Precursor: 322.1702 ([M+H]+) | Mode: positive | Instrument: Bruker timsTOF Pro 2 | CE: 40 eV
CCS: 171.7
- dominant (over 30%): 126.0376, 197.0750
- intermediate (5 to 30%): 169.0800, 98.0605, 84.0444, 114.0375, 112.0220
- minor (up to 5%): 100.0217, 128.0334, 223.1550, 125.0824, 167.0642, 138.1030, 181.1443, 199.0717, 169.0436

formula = C15H23N5OS
smiles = Cc1csc(C2CN(Cc3ncnn3CC(C)C)CCO2)n1
